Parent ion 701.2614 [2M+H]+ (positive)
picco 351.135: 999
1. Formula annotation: C20H18N2O4
2. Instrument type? Bruker timsTOF Pro 2
3. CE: 20 eV
4. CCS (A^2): 250.5
